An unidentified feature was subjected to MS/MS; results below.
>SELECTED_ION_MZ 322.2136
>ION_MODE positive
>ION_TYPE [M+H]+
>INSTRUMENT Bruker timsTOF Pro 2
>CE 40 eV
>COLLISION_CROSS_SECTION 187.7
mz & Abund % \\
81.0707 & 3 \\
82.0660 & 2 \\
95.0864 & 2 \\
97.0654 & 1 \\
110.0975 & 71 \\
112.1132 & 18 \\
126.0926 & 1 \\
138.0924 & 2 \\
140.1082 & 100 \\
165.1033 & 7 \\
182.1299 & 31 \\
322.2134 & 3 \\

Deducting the [M+H]+ adduct from the precursor gives 322.2136 - 1.0073 = 321.2063 Da.
Considering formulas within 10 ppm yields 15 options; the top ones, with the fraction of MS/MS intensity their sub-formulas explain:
C10H27N9OS +1.2 ppm, 97%
C17H27N3O3 +3.4 ppm, 100%
C11H28N7O2P +6.6 ppm, 97%
C12H25F2N7O -7.9 ppm, 97%
Equal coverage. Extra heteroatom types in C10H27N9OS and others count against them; C17H27N3O3 stands (+3.4 ppm, RDBE 6).
Given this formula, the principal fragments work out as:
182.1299 C9H16N3O+, loss of C8H12O2
165.1033 C9H13N2O+, loss of C8H15NO2
140.1082 C8H14NO+, loss of C9H14N2O2
112.1132 C7H14N+, loss of C10H14N2O3
110.0975 C7H12N+, loss of C10H16N2O3
Observed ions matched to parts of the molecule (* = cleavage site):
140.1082 *C1CN2CCCCC2CO1
112.1132 *CC1CCCCN1C*
110.0975 *CC1CCCCN1C*
Verdict: C1CCC(CCc2nc(C3CN4CCCCC4CO3)no2)OC1 (formula C17H27N3O3).
